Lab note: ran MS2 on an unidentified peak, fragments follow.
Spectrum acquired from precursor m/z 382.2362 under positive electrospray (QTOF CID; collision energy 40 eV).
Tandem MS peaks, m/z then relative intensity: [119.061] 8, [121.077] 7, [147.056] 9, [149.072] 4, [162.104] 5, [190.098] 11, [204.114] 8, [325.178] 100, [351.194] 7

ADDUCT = [M+H]+
FORMULA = C20H27N7O
GROUPS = amide, tertiary amine, aniline nitrogen, pyridine, piperazine
SMILES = Cc1nccnc1N1CCN(C(=O)c2ccnc(N3CCN(C)CC3)c2)CC1
